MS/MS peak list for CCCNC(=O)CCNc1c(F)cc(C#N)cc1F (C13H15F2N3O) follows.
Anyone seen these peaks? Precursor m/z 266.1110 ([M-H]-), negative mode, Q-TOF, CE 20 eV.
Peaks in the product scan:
LESS ABUNDANT (5 to 30%): 202.0785 [C11H9FN3-]. ABUNDANT (over 30%): 100.0772 [C5H10NO-]	153.0272 [C7H3F2N2-]	204.0944 [C11H11FN3-]	226.0991 [C13H12N3O-]	246.1053 [C13H13FN3O-]	266.1111 [C13H14F2N3O-].
